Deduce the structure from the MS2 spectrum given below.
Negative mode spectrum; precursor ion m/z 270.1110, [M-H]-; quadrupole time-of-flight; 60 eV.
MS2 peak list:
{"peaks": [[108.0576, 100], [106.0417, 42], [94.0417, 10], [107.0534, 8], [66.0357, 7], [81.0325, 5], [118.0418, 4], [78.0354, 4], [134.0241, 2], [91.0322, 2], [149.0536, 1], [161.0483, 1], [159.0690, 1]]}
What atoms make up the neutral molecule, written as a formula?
C12H13N7O
Structure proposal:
Cc1noc2ncnc(N3CCCC3c3ncn[nH]3)c12
